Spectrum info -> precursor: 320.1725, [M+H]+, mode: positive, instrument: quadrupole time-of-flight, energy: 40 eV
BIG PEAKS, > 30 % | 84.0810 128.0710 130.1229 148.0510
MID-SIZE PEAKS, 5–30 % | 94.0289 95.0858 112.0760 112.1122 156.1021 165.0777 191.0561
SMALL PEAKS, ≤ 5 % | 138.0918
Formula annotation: C15H21N5O3. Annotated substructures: alcohol, urea, piperidine, furan. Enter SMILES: O=C(NCc1nc(-c2ccco2)n[nH]1)N1CCCCC1CCO. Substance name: N-{[3-(furan-2-yl)-1H-1,2,4-triazol-5-yl]methyl}-2-(2-hydroxyethyl)piperidine-1-carboxamide.
